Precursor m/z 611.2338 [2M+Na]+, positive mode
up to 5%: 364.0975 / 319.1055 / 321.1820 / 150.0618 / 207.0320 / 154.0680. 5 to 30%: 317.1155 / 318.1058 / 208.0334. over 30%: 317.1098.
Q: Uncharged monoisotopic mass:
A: 294.1216
Q: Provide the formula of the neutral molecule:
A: C14H18N2O5
Q: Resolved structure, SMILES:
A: C(=O)(CCNC(=O)OC)NCc1ccc2c(c1)OCCO2
Q: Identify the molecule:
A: methyl N-(2-{[(2,3-dihydro-1,4-benzodioxin-6-yl)methyl]carbamoyl}ethyl)carbamate
Q: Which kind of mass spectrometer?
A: Bruker timsTOF Pro 2
Q: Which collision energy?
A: 60 eV
Q: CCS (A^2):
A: 234.9
